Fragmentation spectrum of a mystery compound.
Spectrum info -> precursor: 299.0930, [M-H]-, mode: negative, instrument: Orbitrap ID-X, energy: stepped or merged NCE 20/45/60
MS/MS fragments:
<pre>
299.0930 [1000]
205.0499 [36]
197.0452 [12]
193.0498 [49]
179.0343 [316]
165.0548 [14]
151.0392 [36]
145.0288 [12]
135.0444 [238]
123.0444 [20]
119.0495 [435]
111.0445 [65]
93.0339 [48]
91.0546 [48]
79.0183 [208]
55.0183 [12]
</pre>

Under [M-H]-, neutral M equals 299.0930 + 1.0073 = 300.1003 Da.
Formula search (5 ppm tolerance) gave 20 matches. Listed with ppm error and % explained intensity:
C10H16N6O3S -0.6 ppm, 100%
C17H16O5 +1.7 ppm, 100%
C14H17FO6 -2.1 ppm, 100%
C15H18F2O2S +2.4 ppm, 99%
C12H17ClN4O3 +4.5 ppm, 99%
Candidate C17H16O5 preferred (+1.7 ppm, RDBE 10); candidates such as C14H17FO6 achieve the same coverage only with more heteroatom kinds.
Peak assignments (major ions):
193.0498 C10H9O4-, loss of C7H6O
179.0343 C9H7O4-, loss of C8H8O
135.0444 C8H7O2-, loss of C9H8O3
119.0495 C8H7O-, loss of C9H8O4
111.0445 C6H7O2-, loss of C11H8O3
93.0339 C6H5O-, loss of C11H10O4
91.0546 C7H7-, loss of C10H8O5
Structural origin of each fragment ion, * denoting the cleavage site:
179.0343 *Oc1c(C)c(O)c(C)c(O)c1C(*)=O
119.0495 *CC(*)c1ccc(O)cc1
93.0339 *c1ccc(O)cc1
Which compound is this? Farrerol, C17H16O5, SMILES c1(C)c(O)c(C)c(O)c2c1OC(c1ccc(O)cc1)CC2=O.
NP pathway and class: Shikimates and Phenylpropanoids; Flavonoids
